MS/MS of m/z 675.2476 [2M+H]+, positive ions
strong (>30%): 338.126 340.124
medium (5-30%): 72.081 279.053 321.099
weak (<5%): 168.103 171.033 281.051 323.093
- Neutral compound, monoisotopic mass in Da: 337.1193
- Formula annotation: C16H20ClN3O3
- double_bond_equivalents: 8
- Best-matching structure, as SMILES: CC(C)N1CC(C(=O)Nc2ccc(C(N)=O)c(Cl)c2)CCC1=O
- Structure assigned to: N-(4-carbamoyl-3-chlorophenyl)-6-oxo-1-(propan-2-yl)piperidine-3-carboxamide
- Instrument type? Bruker timsTOF Pro 2
- CE: 40 eV
- CCS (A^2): 244.0
